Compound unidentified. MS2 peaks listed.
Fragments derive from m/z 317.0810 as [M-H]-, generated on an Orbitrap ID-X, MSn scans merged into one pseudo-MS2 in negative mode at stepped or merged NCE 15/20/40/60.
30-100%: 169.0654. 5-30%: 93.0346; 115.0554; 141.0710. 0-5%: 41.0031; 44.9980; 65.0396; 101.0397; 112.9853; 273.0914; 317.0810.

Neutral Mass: 318.0892
Fragments: 169.0654 C12H9O-; 141.0710 C11H9-; 93.0346 C6H5O-
Formula: C20H14O4
Rdbe: 14
Groups: carboxylic acid, ketone, phenol, benzene ring
Smiles: O=C(O)c1ccccc1C(=O)c1ccc(O)c(-c2ccccc2)c1
Name: Fendizoic acid
